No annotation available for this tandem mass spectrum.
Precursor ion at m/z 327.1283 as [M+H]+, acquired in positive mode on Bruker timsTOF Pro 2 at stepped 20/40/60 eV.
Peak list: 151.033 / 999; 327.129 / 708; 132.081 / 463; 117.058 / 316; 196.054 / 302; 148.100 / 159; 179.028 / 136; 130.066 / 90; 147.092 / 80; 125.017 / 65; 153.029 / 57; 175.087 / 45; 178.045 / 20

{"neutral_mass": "326.1201", "fragments": "196.054 C8H10N3OS+; 179.028 C8H7N2OS+; 151.033 C7H7N2S+; 148.100 C9H12N2+; 147.092 C9H11N2+; 132.081 C9H10N+; 130.066 C9H8N+; 117.058 C8H7N+", "formula": "C17H18N4OS", "rdbe": "11", "smiles": "Cc1csc2nc(CC(=O)NC3CCCc4cnccc43)cn12"}
